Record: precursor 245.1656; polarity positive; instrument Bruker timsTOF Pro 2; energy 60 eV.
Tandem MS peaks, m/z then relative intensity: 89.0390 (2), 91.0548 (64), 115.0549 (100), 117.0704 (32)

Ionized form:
[M+H]+
From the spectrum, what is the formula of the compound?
C15H20N2O
What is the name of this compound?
3-(2-cyclopropylethyl)-1-(2,3-dihydro-1H-inden-2-yl)urea
Annotation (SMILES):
C(CC1CC1)NC(=O)NC1Cc2ccccc2C1
